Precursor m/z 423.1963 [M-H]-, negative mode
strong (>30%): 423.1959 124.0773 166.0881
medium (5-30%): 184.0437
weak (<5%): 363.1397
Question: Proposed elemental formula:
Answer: C21H32N2O5S
Question: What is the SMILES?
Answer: Cc1ccc(C)c(S(=O)(=O)NCCC(=O)N2CCCC(CC(=O)OC(C)C)C2)c1
Question: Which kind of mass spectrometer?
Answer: Bruker timsTOF Pro 2
Question: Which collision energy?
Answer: stepped 20/40/60 eV
Question: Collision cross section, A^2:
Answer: 201.2
